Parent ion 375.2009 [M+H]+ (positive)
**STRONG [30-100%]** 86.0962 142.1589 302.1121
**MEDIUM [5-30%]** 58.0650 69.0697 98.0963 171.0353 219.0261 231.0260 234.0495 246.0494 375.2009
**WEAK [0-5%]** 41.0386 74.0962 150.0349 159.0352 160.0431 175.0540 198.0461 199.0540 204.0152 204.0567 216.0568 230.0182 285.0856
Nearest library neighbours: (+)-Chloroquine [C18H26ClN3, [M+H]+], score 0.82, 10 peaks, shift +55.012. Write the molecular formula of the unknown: C20H27FN4S. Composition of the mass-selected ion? C20H28FN4S+. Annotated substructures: tertiary amine, nitrile, thioether, benzene ring, pyridine, aryl fluoride. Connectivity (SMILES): CCN(CC)CCCC(C)Nc1c(C#N)c(SC)nc2ccc(F)cc12. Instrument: Orbitrap ID-X, MSn scans merged into one pseudo-MS2. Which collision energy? merged NCE 20/30/40/45/60.
